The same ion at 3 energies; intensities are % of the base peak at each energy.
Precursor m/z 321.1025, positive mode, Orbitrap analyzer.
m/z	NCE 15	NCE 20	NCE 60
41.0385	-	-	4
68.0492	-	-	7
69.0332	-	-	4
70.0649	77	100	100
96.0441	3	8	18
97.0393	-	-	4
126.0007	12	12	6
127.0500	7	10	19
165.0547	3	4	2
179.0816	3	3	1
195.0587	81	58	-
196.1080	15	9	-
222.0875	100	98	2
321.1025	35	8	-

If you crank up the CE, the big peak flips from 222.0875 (C10H12N3O3+) to 70.0649 (C4H8N+).
Which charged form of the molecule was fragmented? [M+H]+
Suggest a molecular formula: C14H16N4O3S
Candidate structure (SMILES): O(c1nccnc1OC)C1CCN(C(=O)Nc2cccs2)C1
